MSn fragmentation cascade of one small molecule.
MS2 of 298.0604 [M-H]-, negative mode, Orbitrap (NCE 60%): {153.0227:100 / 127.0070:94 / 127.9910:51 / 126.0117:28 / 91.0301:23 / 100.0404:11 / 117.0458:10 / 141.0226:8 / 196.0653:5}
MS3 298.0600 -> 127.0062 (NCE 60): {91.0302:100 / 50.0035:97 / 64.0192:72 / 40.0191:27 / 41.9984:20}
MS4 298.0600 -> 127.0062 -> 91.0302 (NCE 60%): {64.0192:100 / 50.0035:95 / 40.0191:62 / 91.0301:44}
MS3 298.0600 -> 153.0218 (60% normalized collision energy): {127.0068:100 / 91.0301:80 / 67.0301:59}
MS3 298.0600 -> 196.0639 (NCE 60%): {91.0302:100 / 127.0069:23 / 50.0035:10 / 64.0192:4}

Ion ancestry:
C12H13ClN3O4- -(C7H9NO4)-> C5H4ClN2- -(ClH)-> C5H3N2-
C12H13ClN3O4- -(C5H7NO4)-> C7H6ClN2-
C12H13ClN3O4- -(C3H2O4)-> C9H11ClN3-
Neutral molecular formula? C12H14ClN3O4. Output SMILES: O=C(CO)N1CCN(c2ncc(C(=O)O)cc2Cl)CC1.
